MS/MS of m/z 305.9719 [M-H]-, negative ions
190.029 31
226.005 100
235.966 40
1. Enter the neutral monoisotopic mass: 306.9803
2. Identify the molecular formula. C14H7Cl2NO3
3. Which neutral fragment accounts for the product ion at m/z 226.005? CHClO2
4. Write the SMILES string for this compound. O=C(O)c1ccc(-c2nc3cc(Cl)cc(Cl)c3o2)cc1
5. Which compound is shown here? 4-(5,7-dichloro-1,3-benzoxazol-2-yl)benzoic acid
6. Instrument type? Orbitrap ID-X
7. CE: NCE 60
